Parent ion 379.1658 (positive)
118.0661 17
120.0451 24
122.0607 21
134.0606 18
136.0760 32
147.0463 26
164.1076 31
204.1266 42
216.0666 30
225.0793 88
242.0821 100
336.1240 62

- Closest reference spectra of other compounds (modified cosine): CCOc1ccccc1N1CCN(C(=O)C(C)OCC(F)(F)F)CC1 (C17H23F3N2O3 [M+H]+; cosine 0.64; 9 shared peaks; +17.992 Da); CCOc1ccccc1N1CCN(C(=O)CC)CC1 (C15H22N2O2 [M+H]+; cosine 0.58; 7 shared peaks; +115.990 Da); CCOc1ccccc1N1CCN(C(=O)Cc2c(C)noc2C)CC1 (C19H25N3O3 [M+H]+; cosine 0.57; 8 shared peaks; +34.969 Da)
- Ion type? [M+H]+
- Deduce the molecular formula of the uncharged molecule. C22H22N2O4
- Major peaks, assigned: 336.1240 C20H18NO4+; 242.0821 C14H12NO3+; 225.0793 C14H11NO2+
- What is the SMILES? CCOc1ccccc1N1CCN(C(=O)c2cc(=O)c3ccccc3o2)CC1
- MS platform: Bruker timsTOF Pro 2
- Energy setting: 40 eV
- CCS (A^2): 198.0
